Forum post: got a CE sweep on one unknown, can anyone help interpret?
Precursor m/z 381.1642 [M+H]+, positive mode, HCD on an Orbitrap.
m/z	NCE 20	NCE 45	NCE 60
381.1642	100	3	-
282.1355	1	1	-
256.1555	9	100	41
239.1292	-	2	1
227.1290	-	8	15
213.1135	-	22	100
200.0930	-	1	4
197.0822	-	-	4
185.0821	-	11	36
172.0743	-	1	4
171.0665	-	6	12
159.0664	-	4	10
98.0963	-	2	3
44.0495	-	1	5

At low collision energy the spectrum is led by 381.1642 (C17H20F3N6O+); at high energy, 213.1135 (C12H13N4+) takes over.
{"fragments": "256.1555 C14H18N5+, 227.1290 C13H15N4+, 213.1135 C12H13N4+, 185.0821 C10H9N4+, 171.0665 C9H7N4+", "formula": "C17H19F3N6O", "smiles": "CCC1CN(C(=O)NCC(F)(F)F)CC1c1cnc2cnc3[nH]ccc3n12", "name": "Upadacitinib"}
